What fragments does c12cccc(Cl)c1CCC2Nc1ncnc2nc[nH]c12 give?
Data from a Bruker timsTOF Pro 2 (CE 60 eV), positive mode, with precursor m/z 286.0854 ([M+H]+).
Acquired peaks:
89.0393 [4]
92.0249 [16]
94.0406 [5]
109.0515 [5]
115.0547 [100]
116.0624 [95]
119.0357 [80]
125.0157 [2]
136.0623 [24]
149.0159 [3]
151.0314 [11]
